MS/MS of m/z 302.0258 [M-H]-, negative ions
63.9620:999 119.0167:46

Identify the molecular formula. C12H14ClNO4S
Best-matching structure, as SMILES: O=C(O)C(NS(=O)(=O)CC1CC1)c1ccc(Cl)cc1
MS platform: Orbitrap ID-X
Collision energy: 60% (normalized)
